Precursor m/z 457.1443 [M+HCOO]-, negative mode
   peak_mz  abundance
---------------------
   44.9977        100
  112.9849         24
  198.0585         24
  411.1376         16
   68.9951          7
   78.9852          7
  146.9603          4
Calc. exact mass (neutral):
412.1457
Proposed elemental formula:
C22H24N2O4S
Structural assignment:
Cc1ccc(N(Cc2ccc(C(=O)NCc3ccco3)cc2)S(C)(=O)=O)cc1C
MS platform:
Orbitrap ID-X
Which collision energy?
NCE 15/20/60 merged
